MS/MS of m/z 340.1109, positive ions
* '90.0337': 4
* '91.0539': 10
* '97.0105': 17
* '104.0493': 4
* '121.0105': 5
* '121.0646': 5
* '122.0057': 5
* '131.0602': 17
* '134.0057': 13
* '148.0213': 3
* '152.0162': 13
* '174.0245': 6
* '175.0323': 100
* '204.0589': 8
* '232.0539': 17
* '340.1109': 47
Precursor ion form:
[M+H]+
Formula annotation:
C18H17N3O2S
Can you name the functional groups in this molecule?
amide; benzene ring; thiophene
Which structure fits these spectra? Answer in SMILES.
Cc1ccccc1OCC(=O)NCc1nccnc1-c1ccsc1
Instrument:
Orbitrap ID-X, MSn scans merged into one pseudo-MS2
Energy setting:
merged NCE 20/30/40/60
